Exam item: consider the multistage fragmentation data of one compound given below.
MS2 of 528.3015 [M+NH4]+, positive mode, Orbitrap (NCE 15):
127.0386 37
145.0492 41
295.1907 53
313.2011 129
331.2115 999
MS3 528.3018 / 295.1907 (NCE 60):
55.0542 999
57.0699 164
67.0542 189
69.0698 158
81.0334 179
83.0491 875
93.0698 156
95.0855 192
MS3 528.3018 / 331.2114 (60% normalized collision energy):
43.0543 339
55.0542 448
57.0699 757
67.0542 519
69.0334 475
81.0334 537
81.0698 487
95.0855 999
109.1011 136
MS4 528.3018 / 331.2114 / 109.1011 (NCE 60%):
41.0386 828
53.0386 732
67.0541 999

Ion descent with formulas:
C23H46NO12+, minus C6H19NO8 gives C17H27O4+
C23H46NO12+, minus C6H15NO6 gives C17H31O6+, minus C9H18O6 gives C8H13+
What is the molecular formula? C23H42O12. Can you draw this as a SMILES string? CC(C)CCCCCCCC(=O)OCC1OC(OC2OC(CO)C(O)C(O)C2O)C(O)C(O)C1O.
